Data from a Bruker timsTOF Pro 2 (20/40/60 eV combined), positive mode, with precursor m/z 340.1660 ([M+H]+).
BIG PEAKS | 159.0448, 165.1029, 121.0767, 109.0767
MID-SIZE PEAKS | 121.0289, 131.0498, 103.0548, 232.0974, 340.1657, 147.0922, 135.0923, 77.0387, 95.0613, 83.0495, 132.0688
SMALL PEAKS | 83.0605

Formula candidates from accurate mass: C19H21N3O3 (+1.3 ppm), C16H28ClF2NS (-3.5 ppm), C9H22FN9O2S (-4.1 ppm), C14H30ClN3S2 (+5.2 ppm); 45 CHNOPSFCl formulas within 10 ppm
Deduce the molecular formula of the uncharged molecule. C19H21N3O3
Major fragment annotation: 232.0974 C13H14NO3+, 165.1029 C9H13N2O+, 159.0448 C10H7O2+, 131.0498 C9H7O+, 121.0767 C7H9N2+, 121.0289 C7H5O2+, 109.0767 C6H9N2+, 103.0548 C8H7+
Which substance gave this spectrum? N-[2-(1-methyl-1H-pyrazol-5-yl)oxan-4-yl]-4-(prop-2-yn-1-yloxy)benzamide
2D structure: C#CCOc1ccc(C(=O)NC2CCOC(c3ccnn3C)C2)cc1
